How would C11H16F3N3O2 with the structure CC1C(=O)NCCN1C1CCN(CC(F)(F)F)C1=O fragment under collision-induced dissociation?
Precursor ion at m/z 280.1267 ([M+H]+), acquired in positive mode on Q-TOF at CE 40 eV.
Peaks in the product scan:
strong (>30%): 70.0654 112.0371 209.0901
medium (5-30%): 86.0843 92.0310 98.0604 114.0790 126.0527 138.0525 164.0325 166.0480 179.0802 181.0948
weak (<5%): 71.0609 195.0758 207.0746
Collision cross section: 157.1
